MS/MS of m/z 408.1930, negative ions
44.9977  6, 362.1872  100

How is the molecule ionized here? [M+HCOO]-
Neutral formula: C22H25N3O2
What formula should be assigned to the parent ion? C23H26N3O4-
Functional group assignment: amide, benzene ring, pyridine, indole
In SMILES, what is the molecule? CCOc1cccc2[nH]cc(CC(=O)NCC3(c4ccccn4)CCC3)c12
Which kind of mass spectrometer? Orbitrap ID-X
Collision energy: NCE 15
